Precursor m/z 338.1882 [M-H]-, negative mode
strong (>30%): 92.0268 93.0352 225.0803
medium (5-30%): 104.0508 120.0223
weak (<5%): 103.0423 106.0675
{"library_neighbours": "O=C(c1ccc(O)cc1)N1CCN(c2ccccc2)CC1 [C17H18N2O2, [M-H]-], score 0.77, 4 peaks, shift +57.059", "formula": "C20H25N3O2", "fragments": "225.0803 C14H11NO2-, 104.0508 C7H6N-, 93.0352 C6H5O-", "rdbe": "10", "smiles": "c1cccc(O)c1C(=O)Nc1ccc(CN2CCN(CC)CC2)cc1", "name": "N-{4-[(4-ethylpiperazin-1-yl)methyl]phenyl}-2-hydroxybenzamide", "instrument": "Bruker timsTOF Pro 2", "collision_energy": "60 eV", "ccs": "195.8"}
